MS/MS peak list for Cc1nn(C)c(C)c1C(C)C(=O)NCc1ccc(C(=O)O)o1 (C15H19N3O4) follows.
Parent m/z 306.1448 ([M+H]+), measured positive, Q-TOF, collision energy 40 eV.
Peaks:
79.0187 10 C5H3O+
81.0344 4 C5H5O+
82.0659 3 C5H8N+
97.0290 13 C5H5O2+
109.0291 5 C6H5O2+
111.0923 2 C6H11N2+
125.0238 51 C6H5O3+
135.0923 4 C8H11N2+
137.1080 100 C8H13N2+
182.1300 4 C9H16N3O+
Collision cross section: 163.5
